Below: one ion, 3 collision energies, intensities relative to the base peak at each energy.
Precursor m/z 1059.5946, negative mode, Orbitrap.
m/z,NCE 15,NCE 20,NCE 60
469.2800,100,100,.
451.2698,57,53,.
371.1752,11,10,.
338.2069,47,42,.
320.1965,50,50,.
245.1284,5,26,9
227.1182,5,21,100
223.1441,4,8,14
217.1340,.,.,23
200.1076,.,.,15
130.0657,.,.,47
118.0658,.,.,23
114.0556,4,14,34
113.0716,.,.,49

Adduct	[M+HCOO]-
Fragments	320.1965 C17H26N3O3-, 223.1441 C12H19N2O2-
Formula	C58H78N8O8
Smiles	CNC(C)C(=O)NC(C(=O)N1CCCC1C(=O)NC1c2ccccc2CC1OCC#CC#CCOC1Cc2ccccc2C1NC(=O)C1CCCN1C(=O)C(NC(=O)C(C)NC)C1CCCCC1)C1CCCCC1
